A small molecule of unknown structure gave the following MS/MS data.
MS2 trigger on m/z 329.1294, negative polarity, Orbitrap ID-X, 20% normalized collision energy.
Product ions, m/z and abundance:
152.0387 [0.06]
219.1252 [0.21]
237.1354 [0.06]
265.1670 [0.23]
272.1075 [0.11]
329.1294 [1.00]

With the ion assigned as [M-H]-, the free molecule has mass 329.1294 + 1.0073 = 330.1367.
Tolerance 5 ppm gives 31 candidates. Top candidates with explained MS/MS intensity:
C11H16F2N8O2 +0.8 ppm, 66%
C12H20FN6O2P -0.8 ppm, 66%
C13H22N4O4S +1.5 ppm, 100%
C8H17F3N8O3 -2.7 ppm, 66%
C8H23ClN8O2S +4.1 ppm, 91%
For C13H22N4O4S, m/z 152.0387 corresponds to C4H10NO3S-; C8H23ClN8O2S offers no such fragment.
With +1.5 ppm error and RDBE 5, C13H22N4O4S fits the fragments better than the alternatives.
Fragment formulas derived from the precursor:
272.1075 C11H18N3O3S-, loss of C2H3NO
152.0387 C4H10NO3S-, loss of C9H11N3O
Annotation: CCOCCNS(=O)(=O)c1cccc(N(C)CC(=O)NC)n1, C13H22N4O4S
